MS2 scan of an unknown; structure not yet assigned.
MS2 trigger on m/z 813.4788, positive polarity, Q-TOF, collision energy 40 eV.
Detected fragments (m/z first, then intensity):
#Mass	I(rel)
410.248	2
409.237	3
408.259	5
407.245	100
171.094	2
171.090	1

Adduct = [2M+H]+
Formula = C24H30N4O2
Smiles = c1cc(-n2ccnc2)ccc1C(C)NC(=O)CNC(=O)C12CC3CC(CC(C3)C1)C2
